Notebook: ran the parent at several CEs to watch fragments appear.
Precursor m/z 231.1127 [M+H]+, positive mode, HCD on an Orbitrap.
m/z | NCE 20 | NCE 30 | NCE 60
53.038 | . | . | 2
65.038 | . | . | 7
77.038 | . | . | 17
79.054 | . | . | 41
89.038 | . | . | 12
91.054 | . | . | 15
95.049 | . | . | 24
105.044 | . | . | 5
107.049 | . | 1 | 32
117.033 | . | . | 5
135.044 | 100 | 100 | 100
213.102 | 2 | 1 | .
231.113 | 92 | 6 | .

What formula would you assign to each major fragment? 135.044 C8H7O2+; 107.049 C7H7O+; 95.049 C6H7O+; 91.054 C7H7+; 89.038 C7H5+; 79.054 C6H7+; 77.038 C6H5+
So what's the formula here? C13H14N2O2
Propose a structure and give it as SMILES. Cc1cc(C)n(Cc2cccc(C(=O)O)c2)n1
